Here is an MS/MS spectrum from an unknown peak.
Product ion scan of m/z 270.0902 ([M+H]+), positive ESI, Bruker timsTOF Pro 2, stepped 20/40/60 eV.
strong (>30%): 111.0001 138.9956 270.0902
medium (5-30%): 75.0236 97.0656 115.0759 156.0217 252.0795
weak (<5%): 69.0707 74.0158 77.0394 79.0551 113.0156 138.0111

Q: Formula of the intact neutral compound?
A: C13H16ClNO3
Q: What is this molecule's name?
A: 4-chloro-N-[3-(2-hydroxyethyl)oxolan-3-yl]benzamide
Q: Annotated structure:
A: O=C(NC1(CCO)CCOC1)c1ccc(Cl)cc1
